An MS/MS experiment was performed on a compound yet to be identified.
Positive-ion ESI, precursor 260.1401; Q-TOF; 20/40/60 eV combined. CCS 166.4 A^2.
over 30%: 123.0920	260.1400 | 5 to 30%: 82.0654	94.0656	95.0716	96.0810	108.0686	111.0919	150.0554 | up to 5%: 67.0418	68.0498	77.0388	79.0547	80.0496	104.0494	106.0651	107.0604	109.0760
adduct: [M+H]+
formula: C14H17N3O2
smiles: Cc1nn(C)c(C)c1CNc1ccc(C(=O)O)cc1
